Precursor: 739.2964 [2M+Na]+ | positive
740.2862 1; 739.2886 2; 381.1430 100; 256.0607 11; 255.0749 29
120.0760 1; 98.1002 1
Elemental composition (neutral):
C19H22N2O5
Connectivity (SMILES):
N(C(=O)c1ccc(CN2C(=O)CCC2=O)cc1)C1(C(=O)O)CCCCC1
Proper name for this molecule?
1-{4-[(2,5-dioxopyrrolidin-1-yl)methyl]benzamido}cyclohexane-1-carboxylic acid
Which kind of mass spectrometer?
Bruker timsTOF Pro 2
Collision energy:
20/40/60 eV combined
Collision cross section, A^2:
257.4
